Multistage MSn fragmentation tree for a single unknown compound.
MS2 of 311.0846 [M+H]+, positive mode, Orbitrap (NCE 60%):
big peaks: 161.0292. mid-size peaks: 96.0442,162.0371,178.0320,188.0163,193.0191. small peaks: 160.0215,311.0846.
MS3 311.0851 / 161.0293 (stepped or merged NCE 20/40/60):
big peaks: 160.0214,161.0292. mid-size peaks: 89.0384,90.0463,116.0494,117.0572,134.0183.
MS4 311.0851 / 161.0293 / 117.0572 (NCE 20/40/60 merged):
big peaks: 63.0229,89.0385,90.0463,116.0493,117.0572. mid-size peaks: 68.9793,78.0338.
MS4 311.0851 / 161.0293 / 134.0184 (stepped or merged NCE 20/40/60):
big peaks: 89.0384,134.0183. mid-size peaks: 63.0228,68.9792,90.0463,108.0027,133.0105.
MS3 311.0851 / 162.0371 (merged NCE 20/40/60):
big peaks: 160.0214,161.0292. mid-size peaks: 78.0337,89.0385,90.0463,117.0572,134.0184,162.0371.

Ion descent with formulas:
C17H15N2O2S+, minus C8H8NO2 gives C9H7NS+, minus CS gives C8H7N+
C17H15N2O2S+, minus C8H8NO2 gives C9H7NS+, minus CHN gives C8H6S+
C17H15N2O2S+, minus C8H7NO2 gives C9H8NS+
What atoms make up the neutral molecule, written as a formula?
C17H14N2O2S
Compound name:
N-(4-METHOXYPHENYL)-6-(THIOPHEN-3-YL)PYRIDINE-3-CARBOXAMIDE
SMILES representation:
COc1ccc(NC(=O)c2ccc(-c3ccsc3)nc2)cc1
